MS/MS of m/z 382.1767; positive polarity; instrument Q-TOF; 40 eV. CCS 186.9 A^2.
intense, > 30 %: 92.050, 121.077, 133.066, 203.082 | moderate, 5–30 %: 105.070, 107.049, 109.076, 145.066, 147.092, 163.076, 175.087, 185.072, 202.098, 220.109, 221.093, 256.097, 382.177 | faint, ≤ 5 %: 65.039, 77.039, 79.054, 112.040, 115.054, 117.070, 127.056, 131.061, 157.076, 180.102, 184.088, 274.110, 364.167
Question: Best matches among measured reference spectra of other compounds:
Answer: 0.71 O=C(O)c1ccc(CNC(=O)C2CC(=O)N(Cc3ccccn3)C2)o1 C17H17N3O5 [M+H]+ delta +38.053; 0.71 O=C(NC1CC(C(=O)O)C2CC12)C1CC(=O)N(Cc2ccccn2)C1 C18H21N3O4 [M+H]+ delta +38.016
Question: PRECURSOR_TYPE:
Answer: [M+H]+
Question: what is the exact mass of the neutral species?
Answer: 381.1689
Question: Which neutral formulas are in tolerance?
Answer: C21H23N3O4 (+1.5 ppm), C11H24FN9O3S (-3.3 ppm), C21H26ClF2NO (+6.1 ppm), C17H25FN5O2P (-9.4 ppm); 79 CHNOPSFCl formulas within 10 ppm
Question: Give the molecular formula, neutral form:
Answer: C21H23N3O4
Question: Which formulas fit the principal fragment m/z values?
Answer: 203.082 C11H11N2O2+, 202.098 C11H12N3O+, 175.087 C10H11N2O+, 145.066 C10H9O+, 133.066 C9H9O+, 121.077 C7H9N2+, 107.049 C7H7O+, 92.050 C6H6N+
Question: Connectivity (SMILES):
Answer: O=C(NC1(CO)COc2ccccc2C1)C1CC(=O)N(Cc2ccccn2)C1
